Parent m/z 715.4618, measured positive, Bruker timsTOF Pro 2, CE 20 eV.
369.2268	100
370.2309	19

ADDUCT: [2M+Na]+
FORMULA: C19H30N4O2
